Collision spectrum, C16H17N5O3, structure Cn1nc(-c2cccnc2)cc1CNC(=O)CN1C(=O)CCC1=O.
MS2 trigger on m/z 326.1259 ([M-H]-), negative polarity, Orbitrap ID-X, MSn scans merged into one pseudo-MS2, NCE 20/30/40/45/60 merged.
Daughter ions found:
0-5%: 84.0454 [C4H6NO-]. 5-30%: 54.0347 [C3H4N-] / 158.0716 [C9H8N3-] / 84.0087 [C3H2NO2-] / 112.0401 [C5H6NO2-]. 30-100%: 98.0246 [C4H4NO2-] / 326.1256 [C16H16N5O3-] / 41.9983 [CNO-].
